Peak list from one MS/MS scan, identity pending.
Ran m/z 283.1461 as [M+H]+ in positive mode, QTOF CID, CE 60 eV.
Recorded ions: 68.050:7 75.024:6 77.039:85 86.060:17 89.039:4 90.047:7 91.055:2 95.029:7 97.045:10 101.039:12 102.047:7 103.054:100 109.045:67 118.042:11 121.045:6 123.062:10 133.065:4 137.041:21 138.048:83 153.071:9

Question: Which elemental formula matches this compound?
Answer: C14H19FN2O3
Question: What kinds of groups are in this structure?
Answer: amide, alcohol, methoxy, secondary amine, benzene ring, pyrrolidine, aryl fluoride
Question: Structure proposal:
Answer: c1(C(C)NC(=O)C2CC(O)CN2)cc(F)ccc1OC
